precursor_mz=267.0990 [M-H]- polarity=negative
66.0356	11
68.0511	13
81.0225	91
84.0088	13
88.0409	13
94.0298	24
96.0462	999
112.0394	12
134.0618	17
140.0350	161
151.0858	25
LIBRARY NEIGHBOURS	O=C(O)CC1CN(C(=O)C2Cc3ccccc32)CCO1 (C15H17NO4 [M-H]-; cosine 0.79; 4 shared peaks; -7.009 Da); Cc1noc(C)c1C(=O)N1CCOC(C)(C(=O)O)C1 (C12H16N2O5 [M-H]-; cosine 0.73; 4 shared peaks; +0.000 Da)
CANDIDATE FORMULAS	C8H12F4N6 (+1.2 ppm), C12H16N2O5 (+1.3 ppm), C13H17FN2OS (+6.4 ppm), C12H16F4O2 (-8.8 ppm); 22 CHNOPSFCl formulas within 10 ppm
FORMULA	C12H16N2O5
GROUPS	carboxylic acid; amide; morpholine
SMILES	c1nc(C(=O)N2CCOC(CC(=O)O)C2)c(CC)o1
INSTRUMENT	Bruker timsTOF Pro 2
COLLISION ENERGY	40 eV
CCS	161.5
